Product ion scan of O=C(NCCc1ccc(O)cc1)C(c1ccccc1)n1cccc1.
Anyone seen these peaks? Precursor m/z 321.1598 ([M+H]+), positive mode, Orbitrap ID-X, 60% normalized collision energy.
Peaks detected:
| Ion m/z | I |
| ----- | ----- |
| 91.054 | 84.4 |
| 93.070 | 18.5 |
| 95.049 | 4.9 |
| 103.054 | 12.0 |
| 105.044 | 2.2 |
| 106.065 | 22.5 |
| 119.049 | 21.6 |
| 121.065 | 100.0 |
| 128.062 | 3.0 |
| 129.070 | 19.1 |
| 136.075 | 26.0 |
| 156.081 | 71.0 |
